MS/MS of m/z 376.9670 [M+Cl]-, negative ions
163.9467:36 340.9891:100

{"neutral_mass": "341.9974", "formula": "C14H9Cl2FN2O3", "fragments": "340.9891 C14H8Cl2FN2O3-", "rdbe": "10", "smiles": "COC(=O)c1cccc(NC(=O)c2cc(F)c(Cl)nc2Cl)c1", "instrument": "Orbitrap ID-X", "collision_energy": "20% (normalized)"}
